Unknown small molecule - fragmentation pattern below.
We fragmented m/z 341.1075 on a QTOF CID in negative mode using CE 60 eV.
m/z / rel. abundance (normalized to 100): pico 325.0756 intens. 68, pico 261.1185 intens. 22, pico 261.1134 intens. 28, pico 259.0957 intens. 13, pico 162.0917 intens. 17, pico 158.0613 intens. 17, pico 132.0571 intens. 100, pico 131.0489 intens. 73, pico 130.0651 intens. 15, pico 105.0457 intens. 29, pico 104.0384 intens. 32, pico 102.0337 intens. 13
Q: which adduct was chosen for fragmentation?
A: [M-H]-
Q: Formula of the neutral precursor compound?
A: C17H18N4O2S
Q: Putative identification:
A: N-(1H-indazol-5-yl)-1-methyl-1,2,3,4-tetrahydroquinoline-7-sulfonamide
Q: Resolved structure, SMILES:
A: CN1CCCc2ccc(S(=O)(=O)Nc3ccc4[nH]ncc4c3)cc21
